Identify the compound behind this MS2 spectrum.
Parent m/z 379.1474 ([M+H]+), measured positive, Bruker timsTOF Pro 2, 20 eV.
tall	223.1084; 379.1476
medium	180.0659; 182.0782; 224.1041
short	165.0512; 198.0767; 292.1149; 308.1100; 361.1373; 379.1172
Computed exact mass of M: 378.1391
Precursor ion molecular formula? C19H21F2N2O4+
Interpreted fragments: 182.0782 C10H10F2N+; 180.0659 C9H10NO3+
What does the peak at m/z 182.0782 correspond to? C10H10F2N+
Assign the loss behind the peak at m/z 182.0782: C9H11NO4
Suggest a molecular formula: C19H20F2N2O4
Enter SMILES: O=C(c1coc(C2CCOCC2)n1)N1CCOC(c2ccc(F)c(F)c2)C1
